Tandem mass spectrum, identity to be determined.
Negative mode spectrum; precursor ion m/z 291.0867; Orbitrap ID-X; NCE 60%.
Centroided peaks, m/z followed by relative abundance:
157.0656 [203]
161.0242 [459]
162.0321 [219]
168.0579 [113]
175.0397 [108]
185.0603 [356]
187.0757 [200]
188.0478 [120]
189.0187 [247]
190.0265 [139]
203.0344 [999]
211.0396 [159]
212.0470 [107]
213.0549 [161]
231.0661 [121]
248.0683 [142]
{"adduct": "[M-H]-", "neutral_mass": "292.0947", "precursor_ion": "C15H15O6-", "fragments": "203.0344 C11H7O4-, 189.0187 C10H5O4-, 185.0603 C12H9O2-, 162.0321 C9H6O3-, 161.0242 C9H5O3-", "formula": "C15H16O6", "rdbe": "8", "class": "2-benzopyrans", "np_class": "Shikimates and Phenylpropanoids > Coumarins", "groups": "lactone, phenol, alcohol, methoxy, benzene ring", "smiles": "COc1cc(O)c2c(c1)C1=CC(O)C(O)CC1(C)OC2=O", "name": "Altenuene"}
